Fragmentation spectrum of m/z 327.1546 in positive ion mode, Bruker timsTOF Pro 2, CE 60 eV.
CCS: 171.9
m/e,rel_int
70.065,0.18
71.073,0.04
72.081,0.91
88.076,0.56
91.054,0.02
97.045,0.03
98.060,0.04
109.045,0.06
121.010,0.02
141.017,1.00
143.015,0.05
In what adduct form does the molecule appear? [M+H]+. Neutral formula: C16H23FN2O2S. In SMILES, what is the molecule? O=C(CSc1ccc(F)cc1)NCC(C)(C)N1CCOCC1. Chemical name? 2-[(4-fluorophenyl)sulfanyl]-N-[2-methyl-2-(morpholin-4-yl)propyl]acetamide.
